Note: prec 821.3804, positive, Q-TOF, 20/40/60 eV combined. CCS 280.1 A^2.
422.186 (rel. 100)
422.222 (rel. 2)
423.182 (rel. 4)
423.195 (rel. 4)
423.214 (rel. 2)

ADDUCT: [2M+Na]+
FORMULA: C22H26FN3O3
PRECURSOR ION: C44H52F2N6NaO6+
